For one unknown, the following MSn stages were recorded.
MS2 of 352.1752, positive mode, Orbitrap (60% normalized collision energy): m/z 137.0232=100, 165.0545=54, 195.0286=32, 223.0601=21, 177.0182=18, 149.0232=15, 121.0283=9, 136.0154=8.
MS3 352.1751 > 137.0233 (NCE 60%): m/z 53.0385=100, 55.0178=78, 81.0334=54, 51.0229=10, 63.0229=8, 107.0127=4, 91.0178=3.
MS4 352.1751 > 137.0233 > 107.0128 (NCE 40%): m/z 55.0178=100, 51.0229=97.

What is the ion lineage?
C18H26NO6+ -(C11H21NO3)-> C7H5O3+ -(CH2O)-> C6H3O2+
1. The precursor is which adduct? [M+H]+
2. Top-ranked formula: C18H25NO6
3. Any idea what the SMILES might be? CCOc1cc(C(=O)N(C)CC2CCCCO2)ccc1OCC(=O)O
